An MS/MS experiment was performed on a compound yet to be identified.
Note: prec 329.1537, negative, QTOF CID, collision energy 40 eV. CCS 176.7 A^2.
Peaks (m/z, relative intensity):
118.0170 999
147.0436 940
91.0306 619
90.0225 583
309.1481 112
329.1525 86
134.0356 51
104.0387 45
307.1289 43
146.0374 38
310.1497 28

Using [M-H]-, the arithmetic 329.1537 + 1.0073 gives 330.1610 Da for M.
48 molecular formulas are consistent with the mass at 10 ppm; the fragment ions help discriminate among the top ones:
C16H19FN6O +1.6 ppm, 98%
C13H20F2N6O2 -1.8 ppm, 98%
C14H24FN4O2P -3.4 ppm, 99%
C15H24ClFN4O -3.9 ppm, 98%
C15H23FN2O5 +5.7 ppm, 99%
Coverage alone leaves C16H19FN6O and C15H23FN2O5 tied. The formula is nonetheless C16H19FN6O (+1.6 ppm, RDBE 10).
Annotated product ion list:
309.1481 C16H17N6O-, loss of hydrogen fluoride (FH)
146.0374 C7H4N3O-, loss of C9H14FN3
134.0356 C6H4N3O-, loss of C10H14FN3
91.0306 C5H3N2-, loss of C11H15FN4O
Substructures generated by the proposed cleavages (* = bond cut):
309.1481 *C1CC(CNC(=O)c2cc(C#N)c[nH]2)N(Cc2cnn(C)c2)C1
146.0374 *CNC(=O)c1cc(C#N)c[nH]1
134.0356 *NC(=O)c1cc(C#N)c[nH]1
91.0306 *c1cc(C#N)c[nH]1
It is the C16H19FN6O compound drawn as Cn1cc(CN2CC(F)CC2CNC(=O)c2cc(C#N)c[nH]2)cn1.
